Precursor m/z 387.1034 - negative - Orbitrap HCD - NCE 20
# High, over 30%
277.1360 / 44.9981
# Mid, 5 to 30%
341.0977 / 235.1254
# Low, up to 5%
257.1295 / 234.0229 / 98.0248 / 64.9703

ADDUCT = [M+HCOO]-
NEUTRAL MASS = 342.1050
CANDIDATE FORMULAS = C15H19FN2O4S (+0.7 ppm), C10H14F4N6O3 (-3.4 ppm), C12H17F3N2O6 (+3.9 ppm), C14H24ClFO4S (-4.6 ppm), C11H18F3N4O3P (-4.9 ppm); 44 CHNOPSFCl formulas within 5 ppm
FORMULA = C15H19FN2O4S
PRECURSOR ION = C16H20FN2O6S-
SMILES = CC(=O)NCC(=O)N1CCC(c2ccccc2F)S(=O)(=O)CC1
